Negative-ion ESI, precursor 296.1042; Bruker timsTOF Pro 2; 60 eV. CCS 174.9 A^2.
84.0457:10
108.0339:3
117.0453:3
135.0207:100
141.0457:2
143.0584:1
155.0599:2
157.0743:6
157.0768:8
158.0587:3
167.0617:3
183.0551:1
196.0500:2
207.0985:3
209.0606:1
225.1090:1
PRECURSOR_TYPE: [M-H]-. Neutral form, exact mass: 297.1113. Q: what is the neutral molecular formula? C16H15N3O3. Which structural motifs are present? amide; lactam; benzene ring; pyridine. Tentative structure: C1CCC(=O)N1c1cccc(C(=O)Nc2ncccc2O)c1.
